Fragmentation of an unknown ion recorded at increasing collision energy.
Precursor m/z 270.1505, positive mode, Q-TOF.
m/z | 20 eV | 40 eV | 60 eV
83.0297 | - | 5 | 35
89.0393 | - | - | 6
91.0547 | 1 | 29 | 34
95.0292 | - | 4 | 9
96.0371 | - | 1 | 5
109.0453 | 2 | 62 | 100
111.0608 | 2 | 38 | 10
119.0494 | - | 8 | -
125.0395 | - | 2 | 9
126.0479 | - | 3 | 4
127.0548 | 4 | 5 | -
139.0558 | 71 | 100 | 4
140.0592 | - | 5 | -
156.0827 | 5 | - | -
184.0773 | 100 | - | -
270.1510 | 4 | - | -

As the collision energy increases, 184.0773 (C9H11FNO2+) gives way to 109.0453 (C7H6F+) as the dominant ion.
How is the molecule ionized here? [M+H]+
Identify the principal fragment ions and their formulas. 184.0773 C9H11FNO2+, 139.0558 C8H8FO+, 111.0608 C7H8F+, 109.0453 C7H6F+, 91.0547 C7H7+, 83.0297 C5H4F+
Composition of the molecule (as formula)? C14H20FNO3
Structure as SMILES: O(CC(=O)NC(C)(CC)CO)c1cc(C)ccc1F
